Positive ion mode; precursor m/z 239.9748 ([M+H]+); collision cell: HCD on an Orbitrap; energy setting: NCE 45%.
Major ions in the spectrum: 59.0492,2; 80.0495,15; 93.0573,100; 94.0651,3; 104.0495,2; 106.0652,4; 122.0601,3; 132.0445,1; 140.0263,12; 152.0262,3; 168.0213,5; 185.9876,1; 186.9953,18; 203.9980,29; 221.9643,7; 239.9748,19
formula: C8H8Cl3NO
smiles: c1cc(CC(O)C(Cl)(Cl)Cl)ccn1
name: PETCM
